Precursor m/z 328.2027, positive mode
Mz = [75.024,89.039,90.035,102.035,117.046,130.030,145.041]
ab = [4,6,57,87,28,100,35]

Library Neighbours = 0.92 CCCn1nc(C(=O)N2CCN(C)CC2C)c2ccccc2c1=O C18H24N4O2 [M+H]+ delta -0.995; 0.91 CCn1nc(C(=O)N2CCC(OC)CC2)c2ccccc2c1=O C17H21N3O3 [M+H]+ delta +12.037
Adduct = [M+H]+
Formula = C19H25N3O2
Smiles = CC(C)Cn1nc(C(=O)N(C(C)C)C2CC2)c2ccccc2c1=O
Instrument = Bruker timsTOF Pro 2
Collision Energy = 60 eV
Ccs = 177.5
